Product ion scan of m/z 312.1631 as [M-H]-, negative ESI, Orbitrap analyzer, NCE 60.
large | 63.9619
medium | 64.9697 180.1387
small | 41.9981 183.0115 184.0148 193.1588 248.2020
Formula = C16H27NO3S
Precursor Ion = C16H26NO3S-
Fragments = 193.1588 C13H21O-; 183.0115 C8H7O3S-; 180.1387 C11H18NO-; 64.9697 HO2S-; 63.9619 O2S-
Diagnostic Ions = 41.9981 = cyanate
Smiles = C1CS(=O)(=O)CCC1NC(=O)C1CCC2CCCCC2C1
